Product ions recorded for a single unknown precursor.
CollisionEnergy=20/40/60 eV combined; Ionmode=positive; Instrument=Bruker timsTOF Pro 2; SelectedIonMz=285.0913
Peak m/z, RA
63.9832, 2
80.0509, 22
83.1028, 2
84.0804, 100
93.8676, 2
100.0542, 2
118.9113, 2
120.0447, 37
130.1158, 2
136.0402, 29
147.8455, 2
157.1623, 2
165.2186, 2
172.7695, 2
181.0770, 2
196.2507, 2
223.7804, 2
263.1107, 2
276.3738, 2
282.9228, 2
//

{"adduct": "[M+H]+", "formula": "C12H16N2O4S", "smiles": "O=C(O)c1cccc(NS(=O)(=O)N2CCCCC2)c1"}
